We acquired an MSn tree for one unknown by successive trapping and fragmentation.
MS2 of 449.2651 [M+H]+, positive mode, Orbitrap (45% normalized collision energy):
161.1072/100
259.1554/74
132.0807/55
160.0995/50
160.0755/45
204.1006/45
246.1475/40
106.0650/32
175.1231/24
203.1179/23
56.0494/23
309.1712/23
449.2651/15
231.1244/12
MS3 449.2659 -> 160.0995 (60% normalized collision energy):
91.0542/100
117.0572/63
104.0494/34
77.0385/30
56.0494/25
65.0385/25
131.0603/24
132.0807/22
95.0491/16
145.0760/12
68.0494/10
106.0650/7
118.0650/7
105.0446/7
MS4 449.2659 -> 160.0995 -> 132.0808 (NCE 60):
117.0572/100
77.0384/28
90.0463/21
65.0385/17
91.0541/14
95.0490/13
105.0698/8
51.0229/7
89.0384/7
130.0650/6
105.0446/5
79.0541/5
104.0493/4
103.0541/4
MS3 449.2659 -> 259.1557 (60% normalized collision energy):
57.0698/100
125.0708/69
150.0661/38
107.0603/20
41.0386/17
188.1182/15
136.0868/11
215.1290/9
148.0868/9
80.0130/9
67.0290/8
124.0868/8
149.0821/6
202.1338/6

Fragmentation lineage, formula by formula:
C25H33N6O2+ -(C15H21N4O2)-> C10H12N2+ -(CH2N)-> C9H10N+
C25H33N6O2+ -(C11H14N2O)-> C14H19N4O+
Proposed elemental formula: C25H32N6O2
Write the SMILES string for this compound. CC(C)(C)c1cc(OCC(=O)N2CCN(c3ccccc3)CC2)n(-c2nc(C)cc(C)n2)n1
